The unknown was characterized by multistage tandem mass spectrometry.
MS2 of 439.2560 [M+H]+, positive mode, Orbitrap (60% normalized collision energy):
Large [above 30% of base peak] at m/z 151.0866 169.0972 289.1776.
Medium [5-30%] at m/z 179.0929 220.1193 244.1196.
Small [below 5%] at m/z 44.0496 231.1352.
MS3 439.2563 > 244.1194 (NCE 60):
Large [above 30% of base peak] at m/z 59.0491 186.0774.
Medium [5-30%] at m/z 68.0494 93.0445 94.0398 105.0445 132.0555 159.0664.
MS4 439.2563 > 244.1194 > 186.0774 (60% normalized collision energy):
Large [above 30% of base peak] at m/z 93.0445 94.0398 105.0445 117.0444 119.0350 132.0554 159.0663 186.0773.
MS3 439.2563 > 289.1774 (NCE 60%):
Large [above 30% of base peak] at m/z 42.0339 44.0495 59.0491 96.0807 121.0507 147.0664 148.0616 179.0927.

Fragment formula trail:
C22H31N8O2+ -(C10H17N3O)-> C12H14N5O+ -(C3H6O)-> C9H8N5+
C22H31N8O2+ -(C8H10N2O)-> C14H21N6O+
{"formula": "C22H30N8O2", "smiles": "COCCn1cnc2c(N3CC4CN(C(=O)c5cc(C(C)(C)C)[nH]n5)CC4C3)ncnc21"}
